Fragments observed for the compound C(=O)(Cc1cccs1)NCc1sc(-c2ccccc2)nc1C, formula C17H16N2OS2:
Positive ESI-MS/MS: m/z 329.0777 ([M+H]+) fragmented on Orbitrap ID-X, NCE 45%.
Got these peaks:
85.010 9 C4H5S+
97.010 5 C5H5S+
102.037 3
104.049 2
121.010 16
176.053 9 C10H10NS+
188.053 100 C11H10NS+
189.060 5 C11H11NS+
231.059 18 C12H11N2OS+
329.078 12 C17H17N2OS2+
